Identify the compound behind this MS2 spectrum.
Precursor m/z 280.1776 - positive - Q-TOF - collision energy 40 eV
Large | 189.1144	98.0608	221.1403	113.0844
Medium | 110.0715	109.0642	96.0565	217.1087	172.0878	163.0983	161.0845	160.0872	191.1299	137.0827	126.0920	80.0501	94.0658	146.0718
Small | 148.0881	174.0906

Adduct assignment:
[M+H]+
Anyone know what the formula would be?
C13H21N5O2
Structure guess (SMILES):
CNC(=O)C1(COC)CCCN1Cc1nccc(N)n1
